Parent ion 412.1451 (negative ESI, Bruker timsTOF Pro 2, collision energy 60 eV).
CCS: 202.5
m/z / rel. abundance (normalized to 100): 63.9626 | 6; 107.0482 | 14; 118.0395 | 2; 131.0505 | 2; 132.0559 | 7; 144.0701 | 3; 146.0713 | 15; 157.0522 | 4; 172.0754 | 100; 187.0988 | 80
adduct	[M-H]-
neutral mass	413.1522
precursor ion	C20H22N5O3S-
fragments	187.0988 C10H11N4-, 146.0713 C8H8N3-, 132.0559 C7H6N3-, 63.9626 O2S-
formula	C20H23N5O3S
rdbe	12
groups	sulfone; urea; benzene ring; pyridine; pyrazole
smiles	Cc1cc(C)n(-c2ccc(NC(=O)NCCS(=O)(=O)Cc3ccccc3)cn2)n1
